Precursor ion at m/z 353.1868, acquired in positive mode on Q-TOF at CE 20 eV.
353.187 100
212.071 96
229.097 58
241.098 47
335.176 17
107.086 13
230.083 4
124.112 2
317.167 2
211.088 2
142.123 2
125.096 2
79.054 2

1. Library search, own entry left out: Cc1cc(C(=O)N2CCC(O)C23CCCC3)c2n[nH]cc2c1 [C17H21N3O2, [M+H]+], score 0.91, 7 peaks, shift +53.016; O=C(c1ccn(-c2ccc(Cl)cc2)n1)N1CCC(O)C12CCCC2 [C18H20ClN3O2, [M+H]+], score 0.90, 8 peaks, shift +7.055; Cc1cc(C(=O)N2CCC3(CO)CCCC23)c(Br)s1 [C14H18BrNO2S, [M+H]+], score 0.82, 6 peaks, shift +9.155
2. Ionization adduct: [M+H]+
3. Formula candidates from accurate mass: C21H24N2O3 (+2.4 ppm), C16H30FO5P (-5.6 ppm), C17H30ClFO4 (-6.1 ppm), C21H27ClF2 (+7.4 ppm); 48 CHNOPSFCl formulas within 10 ppm
4. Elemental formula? C21H24N2O3
5. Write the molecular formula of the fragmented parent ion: C21H25N2O3+
6. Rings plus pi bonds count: 11
7. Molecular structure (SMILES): Cc1[nH]c(=O)c(C(=O)NCCC2CC3CCC2O3)cc1-c1ccccc1
8. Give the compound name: 6-methyl-N-(2-{7-oxabicyclo[2.2.1]heptan-2-yl}ethyl)-2-oxo-5-phenyl-1,2-dihydropyridine-3-carboxamide
